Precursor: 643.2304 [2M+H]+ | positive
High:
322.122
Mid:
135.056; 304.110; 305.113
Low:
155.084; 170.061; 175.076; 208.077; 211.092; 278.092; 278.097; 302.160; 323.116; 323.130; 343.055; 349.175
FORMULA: C15H16FN3O4
FRAGMENTS: 208.077 C11H11FNO2+, 170.061 C11H8NO+, 135.056 C7H7N2O+
SMILES: O=C(COc1ccccc1F)NC1COCC1Oc1cn[nH]c1
INSTRUMENT: Bruker timsTOF Pro 2
COLLISION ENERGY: 40 eV
CCS: 237.2
